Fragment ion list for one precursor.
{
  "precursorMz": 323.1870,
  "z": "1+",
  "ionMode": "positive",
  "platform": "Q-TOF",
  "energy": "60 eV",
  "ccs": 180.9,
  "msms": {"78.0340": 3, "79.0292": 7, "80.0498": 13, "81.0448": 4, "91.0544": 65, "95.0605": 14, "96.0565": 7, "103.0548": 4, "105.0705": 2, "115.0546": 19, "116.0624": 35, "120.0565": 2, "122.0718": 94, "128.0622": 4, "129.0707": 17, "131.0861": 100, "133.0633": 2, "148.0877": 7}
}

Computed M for [M+H]+: 323.1870 - 1.0073 = 322.1797
The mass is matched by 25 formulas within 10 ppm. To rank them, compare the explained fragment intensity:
C19H22N4O +1.1 ppm, 100%
C16H23FN4O2 -2.4 ppm, 100%
C12H19FN10 +5.9 ppm, 100%
C16H26N4OS -9.3 ppm, 100%
No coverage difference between C19H22N4O and C12H19FN10 was observed; formula = C19H22N4O (+1.1 ppm, RDBE 11).
Peak-by-peak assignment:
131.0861 C10H11+, loss of C9H12N4O
129.0707 C10H9+, loss of C9H14N4O
122.0718 C6H8N3+, loss of C13H15NO
116.0624 C9H8+, loss of C10H15N4O
115.0546 C9H7+, loss of C10H16N4O
96.0565 C4H6N3+, loss of C15H17NO
95.0605 C5H7N2+, loss of C14H16N2O
91.0544 C7H7+, loss of C12H16N4O; benzyl/tropylium
80.0498 C5H6N+, loss of C14H17N3O
Substructure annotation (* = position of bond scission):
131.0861 *Cc1ccc2c(c1)CCC2
129.0707 *Cc1ccc2c(c1)CCC2
116.0624 *c1ccc2c(c1)CCC2
115.0546 *c1ccc2c(c1)CCC2
The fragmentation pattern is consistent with N1(C(=O)Cc2ccc3c(c2)CCC3)CCN(c2ncccn2)CC1, formula C19H22N4O.
